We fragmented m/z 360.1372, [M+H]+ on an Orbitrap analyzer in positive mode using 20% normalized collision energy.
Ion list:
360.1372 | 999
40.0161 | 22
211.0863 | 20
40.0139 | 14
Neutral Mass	359.1304
Candidate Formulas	C18H21N3O3S (-1.2 ppm), C15H19F2N3O5 (+1.8 ppm), C20H22ClNO3 (+3.1 ppm); 40 CHNOPSFCl formulas within 5 ppm
Formula	C18H21N3O3S
Precursor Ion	C18H22N3O3S+
Smiles	CN(c1ccccc1)c1ccc(C(=O)NC2CCS(=O)(=O)CC2)cn1
